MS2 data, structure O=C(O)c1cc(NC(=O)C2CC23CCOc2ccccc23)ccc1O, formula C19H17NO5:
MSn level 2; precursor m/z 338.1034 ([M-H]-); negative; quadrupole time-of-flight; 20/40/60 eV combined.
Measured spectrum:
107.037 35
134.025 6 C7H4NO2-
152.035 3 C7H6NO3-
159.081 10 C11H11O-
251.107 4
294.114 35 C18H16NO3-
338.104 100 C19H16NO5-
Collision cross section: 178.9
